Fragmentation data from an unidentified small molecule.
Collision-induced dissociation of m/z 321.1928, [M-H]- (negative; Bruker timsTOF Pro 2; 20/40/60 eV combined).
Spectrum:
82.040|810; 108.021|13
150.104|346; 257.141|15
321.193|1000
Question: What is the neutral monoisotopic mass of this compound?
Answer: 322.2005
Question: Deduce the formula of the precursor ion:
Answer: C16H25N4O3-
Question: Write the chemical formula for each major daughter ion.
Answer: 150.104 C8H12N3-, 82.040 C3H4N3-
Question: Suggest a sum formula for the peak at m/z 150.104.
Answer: C8H12N3-
Question: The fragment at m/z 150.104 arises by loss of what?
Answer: C8H13NO3
Question: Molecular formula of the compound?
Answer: C16H26N4O3
Question: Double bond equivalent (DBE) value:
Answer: 6
Question: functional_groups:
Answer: amide, alcohol, methoxy, tertiary amine, pyrrolidine, pyrazole
Question: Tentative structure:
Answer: N(C(=O)CN1CC(OC)CC1CO)c1ccnn1C1CCCC1
Question: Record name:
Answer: N-(1-cyclopentyl-1H-pyrazol-5-yl)-2-[(2S,4S)-2-(hydroxymethyl)-4-methoxypyrrolidin-1-yl]acetamide
